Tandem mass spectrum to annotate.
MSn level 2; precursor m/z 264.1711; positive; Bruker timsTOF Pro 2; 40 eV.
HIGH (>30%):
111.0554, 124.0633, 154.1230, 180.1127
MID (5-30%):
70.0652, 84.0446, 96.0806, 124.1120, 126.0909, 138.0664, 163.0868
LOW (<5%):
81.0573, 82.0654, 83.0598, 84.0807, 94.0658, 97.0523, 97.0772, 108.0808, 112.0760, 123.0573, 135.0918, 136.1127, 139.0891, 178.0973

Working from [M+H]+: M = 264.1711 - 1.0073 = 263.1638 Da.
Against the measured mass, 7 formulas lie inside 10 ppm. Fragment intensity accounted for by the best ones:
C14H21N3O2 +1.7 ppm, 94%
C11H22FN3O3 -2.6 ppm, 38%
C12H26NO3P -4.6 ppm, 39%
C9H22ClN7 +4.9 ppm, 28%
C7H18FN9O +7.6 ppm, 68%
Checked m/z 124.1120 again - fits C8H14N+ under C14H21N3O2, nothing fits under C7H18FN9O.
Most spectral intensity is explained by C14H21N3O2; it sits at +1.7 ppm with RDBE 6.
So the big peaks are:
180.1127 C9H14N3O+, loss of C5H8O
163.0868 C9H11N2O+, loss of C5H11NO
154.1230 C9H16NO+, loss of C5H6N2O
138.0664 C6H8N3O+, loss of C8H14O
126.0909 C7H12NO+, loss of C7H10N2O
124.0633 C6H8N2O+, loss of C8H14NO
111.0554 C5H7N2O+, loss of C9H15NO
84.0446 C4H6NO+, loss of C10H16N2O
70.0652 C4H8N+, loss of C10H14N2O2
Substructure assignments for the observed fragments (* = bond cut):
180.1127 *C(C)CN(*)Cc1nc(C)cc(O)n1
154.1230 *CN1CC(C)OC2(CCC2)C1
138.0664 *N(*)Cc1nc(C)cc(O)n1
126.0909 *C1CN(*)CC2(CCC2)O1
Annotation: Cc1cc(O)nc(CN2CC(C)OC3(CCC3)C2)n1, C14H21N3O2
Record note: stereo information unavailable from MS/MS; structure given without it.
